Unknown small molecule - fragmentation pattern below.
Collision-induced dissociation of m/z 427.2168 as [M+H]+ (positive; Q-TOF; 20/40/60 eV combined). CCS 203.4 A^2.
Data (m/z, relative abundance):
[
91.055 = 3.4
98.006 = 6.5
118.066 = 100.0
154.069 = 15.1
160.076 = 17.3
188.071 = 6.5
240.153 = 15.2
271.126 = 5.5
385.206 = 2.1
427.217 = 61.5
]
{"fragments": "240.153 C12H22N3S+; 160.076 C10H10NO+; 118.066 C8H8N+", "formula": "C23H30N4O2S", "groups": "amide, tertiary amine, benzene ring, piperazine, thiazole", "smiles": "CC(=O)N1c2ccccc2CC1C(=O)N1CCN(Cc2csc(C(C)(C)C)n2)CC1"}
